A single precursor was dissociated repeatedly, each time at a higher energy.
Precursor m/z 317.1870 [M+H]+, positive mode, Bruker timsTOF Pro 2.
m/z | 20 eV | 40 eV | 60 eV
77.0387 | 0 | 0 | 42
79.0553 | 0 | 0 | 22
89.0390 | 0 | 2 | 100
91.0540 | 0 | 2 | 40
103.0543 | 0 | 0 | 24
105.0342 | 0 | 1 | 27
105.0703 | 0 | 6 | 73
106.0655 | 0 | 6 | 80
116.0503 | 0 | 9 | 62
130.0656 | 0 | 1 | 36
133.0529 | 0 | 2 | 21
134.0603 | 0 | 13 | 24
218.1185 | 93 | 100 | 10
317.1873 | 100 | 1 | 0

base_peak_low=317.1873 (C18H25N2O3+); base_peak_high=89.0390 (C7H5+)
- What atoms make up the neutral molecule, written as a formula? C18H24N2O3
- Structure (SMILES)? CC(C)(C)C(=O)NCc1ccc(C(=O)N2C3COCC2C3)cc1
